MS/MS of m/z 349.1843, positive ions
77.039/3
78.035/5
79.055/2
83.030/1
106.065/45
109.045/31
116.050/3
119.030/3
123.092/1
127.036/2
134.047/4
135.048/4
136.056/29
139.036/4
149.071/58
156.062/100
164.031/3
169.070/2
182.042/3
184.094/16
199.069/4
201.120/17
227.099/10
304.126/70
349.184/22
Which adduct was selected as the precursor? [M+H]+. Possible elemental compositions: C20H26ClFN2 (+0.5 ppm), C18H22F2N4O (+2.5 ppm), C8H23F3N10S (-2.8 ppm), C19H31Cl2F (-4.8 ppm), C17H26F2O5 (+6.3 ppm); 42 CHNOPSFCl formulas within 10 ppm. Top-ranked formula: C18H22F2N4O. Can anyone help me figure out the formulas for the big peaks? 304.126 C16H16F2N3O+, 156.062 C8H8F2N+, 149.071 C8H9N2O+. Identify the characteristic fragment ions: 109.045 = fluorobenzyl. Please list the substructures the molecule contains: tertiary amine, urea, benzene ring, pyridine, aryl fluoride. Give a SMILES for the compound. CC(NC(=O)NCC(c1c(F)cccc1F)N(C)C)c1cccnc1. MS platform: Bruker timsTOF Pro 2. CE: 20/40/60 eV combined. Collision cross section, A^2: 180.2.
